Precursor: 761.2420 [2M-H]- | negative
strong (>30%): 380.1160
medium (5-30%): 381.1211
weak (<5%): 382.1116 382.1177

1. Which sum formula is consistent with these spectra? C21H20ClN3O2
2. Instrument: Bruker timsTOF Pro 2
3. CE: 20 eV
4. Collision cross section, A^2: 256.3
